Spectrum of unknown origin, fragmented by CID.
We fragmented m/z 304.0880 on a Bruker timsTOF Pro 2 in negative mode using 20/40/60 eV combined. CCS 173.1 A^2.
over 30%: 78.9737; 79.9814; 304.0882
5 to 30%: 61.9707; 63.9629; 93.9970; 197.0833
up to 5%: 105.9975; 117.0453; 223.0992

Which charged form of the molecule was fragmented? [M-H]-
What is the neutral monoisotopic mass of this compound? 305.0946
Give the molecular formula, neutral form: C13H15N5O2S
Does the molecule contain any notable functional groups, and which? aniline nitrogen, sulfonamide, benzene ring, pyrazole, pyrimidine
Q: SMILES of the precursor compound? c12ccccc1c(NCCS(N)(=O)=O)nc1cc(C)nn12
